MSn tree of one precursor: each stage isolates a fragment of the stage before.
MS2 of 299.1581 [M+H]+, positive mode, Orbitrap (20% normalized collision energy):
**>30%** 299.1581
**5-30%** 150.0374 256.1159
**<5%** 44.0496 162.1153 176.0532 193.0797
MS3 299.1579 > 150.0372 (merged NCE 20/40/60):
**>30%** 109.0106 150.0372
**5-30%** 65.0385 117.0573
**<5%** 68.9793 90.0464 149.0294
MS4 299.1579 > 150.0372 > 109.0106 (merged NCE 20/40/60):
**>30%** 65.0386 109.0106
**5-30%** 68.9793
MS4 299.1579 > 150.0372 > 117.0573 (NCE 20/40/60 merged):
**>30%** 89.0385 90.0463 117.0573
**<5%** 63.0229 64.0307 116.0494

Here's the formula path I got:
C18H23N2S+ -(C10H15N)-> C8H8NS+ -(C2H3N)-> C6H5S+
C18H23N2S+ -(C10H15N)-> C8H8NS+ -(HS)-> C8H7N+
Elemental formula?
C18H22N2S
Proposed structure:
Cc1ccc(Sc2ccccc2N2CCNCC2)c(C)c1
Identify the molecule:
Vortioxetine
